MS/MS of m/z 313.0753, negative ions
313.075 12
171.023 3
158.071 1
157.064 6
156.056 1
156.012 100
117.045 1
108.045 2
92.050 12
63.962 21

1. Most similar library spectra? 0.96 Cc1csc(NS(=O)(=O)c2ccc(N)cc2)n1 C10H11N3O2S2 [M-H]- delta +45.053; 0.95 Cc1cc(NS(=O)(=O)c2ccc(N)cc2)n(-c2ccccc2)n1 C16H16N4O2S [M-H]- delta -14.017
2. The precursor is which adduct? [M-H]-
3. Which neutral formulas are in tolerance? C7H15F5N4O2S (-3.2 ppm), C15H14N4O2S (-3.7 ppm), C11H16F2O8 (+4.0 ppm), C15H19FO2S2 (+4.9 ppm); 32 CHNOPSFCl formulas within 5 ppm
4. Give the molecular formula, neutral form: C15H14N4O2S
5. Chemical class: Organoheterocyclic compounds > Azoles > Pyrazoles
6. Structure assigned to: sulfaphenazole
7. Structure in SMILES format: Nc1ccc(S(=O)(=O)Nc2ccnn2-c2ccccc2)cc1
8. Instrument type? Orbitrap ID-X
9. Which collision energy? 45% (normalized)
